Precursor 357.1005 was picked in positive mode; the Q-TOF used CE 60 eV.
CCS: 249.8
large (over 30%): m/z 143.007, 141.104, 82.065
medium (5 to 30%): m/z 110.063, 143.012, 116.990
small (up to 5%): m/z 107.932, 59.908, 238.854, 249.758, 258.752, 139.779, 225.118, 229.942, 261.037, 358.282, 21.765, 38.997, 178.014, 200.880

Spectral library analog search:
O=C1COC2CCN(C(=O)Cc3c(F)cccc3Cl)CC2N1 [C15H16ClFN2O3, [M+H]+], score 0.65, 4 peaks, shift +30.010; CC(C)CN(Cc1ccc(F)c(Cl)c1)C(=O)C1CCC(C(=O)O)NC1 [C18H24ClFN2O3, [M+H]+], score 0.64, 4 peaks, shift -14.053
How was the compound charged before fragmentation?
[M+H]+
Assigned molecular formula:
C16H18ClFN2O4
Q: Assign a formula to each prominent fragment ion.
178.014 C8H4NO4+; 143.007 C7H5ClF+; 141.104 C7H13N2O+; 82.065 C5H8N+
Inferred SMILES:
CNC(=O)C1CCC(C(=O)O)N(C(=O)Cc2ccc(Cl)c(F)c2)C1
